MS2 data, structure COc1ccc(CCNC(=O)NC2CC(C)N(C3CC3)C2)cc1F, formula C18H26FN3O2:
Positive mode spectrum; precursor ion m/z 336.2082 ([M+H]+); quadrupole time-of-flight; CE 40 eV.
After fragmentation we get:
strong (>30%): 141.1390 124.1124
medium (5-30%): 167.1181 153.0714 125.0713 82.0657 81.0702
weak (<5%): 122.0967 99.0923 96.0809 84.0810 79.0545
CCS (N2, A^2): 174.8
